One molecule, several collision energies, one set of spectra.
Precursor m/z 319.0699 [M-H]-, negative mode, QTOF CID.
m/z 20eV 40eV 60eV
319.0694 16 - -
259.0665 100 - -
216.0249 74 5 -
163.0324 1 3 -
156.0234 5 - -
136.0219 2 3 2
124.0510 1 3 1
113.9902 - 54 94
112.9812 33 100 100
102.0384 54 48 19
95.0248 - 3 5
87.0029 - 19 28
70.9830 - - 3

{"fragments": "259.0665 C12H11N4OS-; 216.0249 C10H6N3OS-; 113.9902 C3H2N2OS-; 102.0384 C4H8NS-; 87.0029 C2H3N2S-", "formula": "C14H16N4OS2", "smiles": "O=C(NCc1nnc(-c2ccccc2)s1)N1CCSCC1"}
